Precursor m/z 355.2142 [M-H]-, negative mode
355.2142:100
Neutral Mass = 356.2212
Candidate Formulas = C12H30ClFN8O (-0.1 ppm), C20H28N4O2 (+0.7 ppm), C14H34Cl2N6 (-2.0 ppm); 18 CHNOPSFCl formulas within 5 ppm
Formula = C20H28N4O2
Instrument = Orbitrap ID-X
Collision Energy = 20% (normalized)
